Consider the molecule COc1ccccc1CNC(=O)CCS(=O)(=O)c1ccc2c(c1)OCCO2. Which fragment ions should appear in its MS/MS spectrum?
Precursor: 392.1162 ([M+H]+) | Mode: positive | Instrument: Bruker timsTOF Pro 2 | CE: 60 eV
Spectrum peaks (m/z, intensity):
65.039;3,91.055;100,93.071;6,121.066;12,183.011;7
